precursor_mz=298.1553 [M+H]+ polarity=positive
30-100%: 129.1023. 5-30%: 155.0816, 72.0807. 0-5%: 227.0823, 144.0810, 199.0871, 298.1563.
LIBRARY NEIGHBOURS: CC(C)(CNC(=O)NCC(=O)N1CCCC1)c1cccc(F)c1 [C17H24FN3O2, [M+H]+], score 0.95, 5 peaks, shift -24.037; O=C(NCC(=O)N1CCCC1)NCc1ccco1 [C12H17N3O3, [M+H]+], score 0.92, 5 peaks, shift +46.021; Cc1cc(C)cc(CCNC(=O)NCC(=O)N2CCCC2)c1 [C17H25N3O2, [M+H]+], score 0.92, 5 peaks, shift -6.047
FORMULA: C17H19N3O2
RDBE: 10
SMILES: O=C(NCC(=O)N1CCCC1)Nc1ccc2ccccc2c1
INSTRUMENT: Orbitrap ID-X
COLLISION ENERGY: 15% (normalized)
